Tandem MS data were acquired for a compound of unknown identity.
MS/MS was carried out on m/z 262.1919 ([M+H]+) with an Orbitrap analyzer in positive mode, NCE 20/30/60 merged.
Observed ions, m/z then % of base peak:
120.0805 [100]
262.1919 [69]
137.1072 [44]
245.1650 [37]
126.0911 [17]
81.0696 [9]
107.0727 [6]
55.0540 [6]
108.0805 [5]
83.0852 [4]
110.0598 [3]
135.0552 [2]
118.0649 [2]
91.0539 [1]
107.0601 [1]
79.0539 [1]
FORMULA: C15H23N3O
GROUPS: amide; primary amine; pyridine
SMILES: Cc1ccncc1CCNC(=O)C1CCC(N)CC1
